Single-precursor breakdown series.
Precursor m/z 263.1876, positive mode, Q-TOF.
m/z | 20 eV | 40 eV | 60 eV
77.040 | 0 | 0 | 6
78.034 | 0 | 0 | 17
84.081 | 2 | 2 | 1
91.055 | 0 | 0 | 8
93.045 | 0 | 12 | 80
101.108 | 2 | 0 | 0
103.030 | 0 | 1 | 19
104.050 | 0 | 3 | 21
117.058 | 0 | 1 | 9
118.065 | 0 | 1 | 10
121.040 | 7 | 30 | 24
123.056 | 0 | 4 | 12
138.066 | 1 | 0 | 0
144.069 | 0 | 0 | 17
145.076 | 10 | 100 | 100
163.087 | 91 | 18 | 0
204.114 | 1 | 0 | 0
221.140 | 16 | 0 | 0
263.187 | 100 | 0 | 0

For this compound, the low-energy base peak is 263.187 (C14H23N4O+) and the high-energy base peak is 145.076 (C9H9N2+).
Adduct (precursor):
[M+H]+
Which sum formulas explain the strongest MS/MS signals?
221.140 C11H17N4O+; 163.087 C9H11N2O+; 145.076 C9H9N2+; 144.069 C9H8N2+; 123.056 C6H7N2O+; 121.040 C6H5N2O+; 104.050 C7H6N+; 103.030 C6H3N2+
Formula:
C14H22N4O
SMILES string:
CC(C)Nc1ncccc1C(=O)N1CCC(N)CC1
Compound:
3-(4-aminopiperidine-1-carbonyl)-N-(propan-2-yl)pyridin-2-amine
